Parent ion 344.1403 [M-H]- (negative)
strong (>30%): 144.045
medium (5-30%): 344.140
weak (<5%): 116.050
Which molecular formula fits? C21H19N3O2. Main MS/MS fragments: 144.045 C9H6NO-; 116.050 C8H6N-. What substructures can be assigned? amide; benzene ring; pyridine; indole. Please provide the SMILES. c1cccc2c(C(=O)NCCc3cn(C)c4ccccc34)cc(=O)[nH]c12. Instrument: Orbitrap ID-X. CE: NCE 45.
